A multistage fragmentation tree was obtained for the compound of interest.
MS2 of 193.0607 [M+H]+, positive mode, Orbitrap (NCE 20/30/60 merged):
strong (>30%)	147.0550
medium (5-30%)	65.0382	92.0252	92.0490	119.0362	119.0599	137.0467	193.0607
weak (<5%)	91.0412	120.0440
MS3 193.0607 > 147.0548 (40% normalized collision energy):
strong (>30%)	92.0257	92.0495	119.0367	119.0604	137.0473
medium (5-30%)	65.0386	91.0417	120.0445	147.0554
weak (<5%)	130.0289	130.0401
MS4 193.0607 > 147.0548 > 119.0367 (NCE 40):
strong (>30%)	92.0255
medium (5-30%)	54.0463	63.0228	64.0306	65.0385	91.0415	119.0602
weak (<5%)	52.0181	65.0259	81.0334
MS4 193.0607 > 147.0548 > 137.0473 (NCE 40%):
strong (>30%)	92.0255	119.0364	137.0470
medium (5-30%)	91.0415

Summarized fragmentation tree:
C9H9N2O3+ -(CH2O2)-> C8H7N2O+ -(CH2N)-> C7H5NO+
FORMULA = C9H8N2O3
SMILES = O=C(O)Cn1[nH]c2ccccc2c1=O
